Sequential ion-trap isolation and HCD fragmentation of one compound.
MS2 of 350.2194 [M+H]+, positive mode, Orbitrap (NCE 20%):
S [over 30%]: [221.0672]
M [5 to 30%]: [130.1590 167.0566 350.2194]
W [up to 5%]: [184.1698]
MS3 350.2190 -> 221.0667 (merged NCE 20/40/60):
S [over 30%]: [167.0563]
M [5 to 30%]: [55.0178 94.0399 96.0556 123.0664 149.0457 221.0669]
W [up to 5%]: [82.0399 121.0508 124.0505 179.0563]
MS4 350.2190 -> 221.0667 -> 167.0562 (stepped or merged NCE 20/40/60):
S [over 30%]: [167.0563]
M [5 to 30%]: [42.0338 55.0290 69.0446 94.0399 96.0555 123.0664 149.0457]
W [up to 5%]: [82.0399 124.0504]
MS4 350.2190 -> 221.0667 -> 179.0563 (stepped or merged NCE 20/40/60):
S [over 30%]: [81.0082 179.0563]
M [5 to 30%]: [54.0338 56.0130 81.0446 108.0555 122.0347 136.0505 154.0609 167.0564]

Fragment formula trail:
C17H28N5O3+ -(C8H19N)-> C9H9N4O3+ -(C3H2O)-> C6H7N4O2+
C17H28N5O3+ -(C8H19N)-> C9H9N4O3+ -(C2H2O)-> C7H7N4O2+
Neutral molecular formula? C17H27N5O3
Enter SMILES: CC(C)CN(CC(C)C)C(=O)CCn1c(=O)c2[nH]cnc2n(C)c1=O
